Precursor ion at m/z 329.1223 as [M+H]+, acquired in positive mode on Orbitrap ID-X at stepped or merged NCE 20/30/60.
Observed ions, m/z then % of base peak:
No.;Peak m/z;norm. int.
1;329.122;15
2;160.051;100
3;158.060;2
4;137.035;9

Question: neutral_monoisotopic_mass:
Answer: 328.1147
Question: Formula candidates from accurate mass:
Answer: C14H15F3N4O2 (+1.0 ppm), C16H19ClF2N2O (-1.1 ppm), C19H18ClFN2 (+2.3 ppm); 30 CHNOPSFCl formulas within 5 ppm
Question: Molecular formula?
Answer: C14H15F3N4O2
Question: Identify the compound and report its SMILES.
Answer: O=C(Nc1ccn2ccnc2c1)N1CCC(O)(C(F)(F)F)CC1
